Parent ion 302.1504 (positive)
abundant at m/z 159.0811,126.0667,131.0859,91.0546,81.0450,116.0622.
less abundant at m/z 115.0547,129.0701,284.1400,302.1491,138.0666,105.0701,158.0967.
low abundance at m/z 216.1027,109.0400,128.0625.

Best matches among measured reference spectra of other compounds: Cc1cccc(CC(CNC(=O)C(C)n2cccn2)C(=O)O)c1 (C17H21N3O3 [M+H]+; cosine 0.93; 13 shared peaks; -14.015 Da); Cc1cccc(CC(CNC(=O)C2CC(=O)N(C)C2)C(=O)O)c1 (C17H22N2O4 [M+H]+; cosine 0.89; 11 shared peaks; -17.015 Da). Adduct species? [M+H]+. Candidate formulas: C16H19N3O3 (+1.6 ppm), C13H23ClF3NO (+3.6 ppm), C11H19F4N3O2 (+5.9 ppm); 31 CHNOPSFCl formulas within 10 ppm. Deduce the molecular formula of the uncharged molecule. C16H19N3O3. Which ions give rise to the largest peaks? 159.0811 C11H11O+, 131.0859 C10H11+, 129.0701 C10H9+, 126.0667 C5H8N3O+, 116.0622 C9H8+, 115.0547 C9H7+, 91.0546 C7H7+, 81.0450 C4H5N2+. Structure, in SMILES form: Cc1cccc(CC(CNC(=O)Cn2cccn2)C(=O)O)c1. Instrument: Bruker timsTOF Pro 2. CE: 20/40/60 eV combined. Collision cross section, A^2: 166.7.
